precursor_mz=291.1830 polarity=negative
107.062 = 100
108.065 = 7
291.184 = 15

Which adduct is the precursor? [M-H]-
What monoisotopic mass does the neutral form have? 292.1899
Chemical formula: C15H24N4O2
Proposed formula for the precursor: C15H23N4O2-
Annotate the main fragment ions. 107.062 C6H7N2-
Notes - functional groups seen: tertiary amine; urea; pyridine; morpholine
Output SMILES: Cc1cc(NC(=O)NCCN2CCOCC2(C)C)ccn1
Which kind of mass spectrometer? Bruker timsTOF Pro 2
CE: 20 eV
Collision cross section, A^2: 178.5
